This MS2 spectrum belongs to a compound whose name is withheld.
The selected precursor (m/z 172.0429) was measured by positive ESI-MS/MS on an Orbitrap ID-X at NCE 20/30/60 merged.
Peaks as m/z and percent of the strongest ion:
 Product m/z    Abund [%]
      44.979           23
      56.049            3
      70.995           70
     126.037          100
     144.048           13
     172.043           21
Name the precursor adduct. [M+H]+
Which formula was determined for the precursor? C7H10NO2S+
Determine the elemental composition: C7H9NO2S
Unsaturation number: 4
SMILES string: CCc1nc(CC(=O)O)cs1
